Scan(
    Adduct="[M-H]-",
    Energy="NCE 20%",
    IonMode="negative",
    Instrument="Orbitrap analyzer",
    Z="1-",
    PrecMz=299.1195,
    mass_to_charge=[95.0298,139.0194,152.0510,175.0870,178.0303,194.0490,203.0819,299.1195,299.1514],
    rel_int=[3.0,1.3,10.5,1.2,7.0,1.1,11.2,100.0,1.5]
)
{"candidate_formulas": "C14H21ClF4 (0.0 ppm), C17H17FN2O2 (-2.1 ppm), C12H26ClO4P (+3.5 ppm), C10H17FN8S (-4.4 ppm); 19 CHNOPSFCl formulas within 5 ppm", "formula": "C17H17FN2O2", "fragments": "203.0819 C11H11N2O2-; 95.0298 C6H4F-", "rdbe": "10", "smiles": "CC(NC(=O)CNC(=O)c1cccc(F)c1)c1ccccc1"}
